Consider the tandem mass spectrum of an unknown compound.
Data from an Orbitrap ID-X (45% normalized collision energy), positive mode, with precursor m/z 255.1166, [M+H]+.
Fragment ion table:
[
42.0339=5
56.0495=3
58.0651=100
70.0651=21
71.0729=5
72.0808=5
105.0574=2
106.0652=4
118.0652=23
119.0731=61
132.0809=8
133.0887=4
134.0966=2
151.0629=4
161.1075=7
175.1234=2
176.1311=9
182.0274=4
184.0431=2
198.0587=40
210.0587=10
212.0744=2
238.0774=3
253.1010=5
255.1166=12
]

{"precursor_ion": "C12H19N2O2S+", "formula": "C12H18N2O2S", "rdbe": "5", "smiles": "CN1CCN(c2ccc(S(C)(=O)=O)cc2)CC1"}
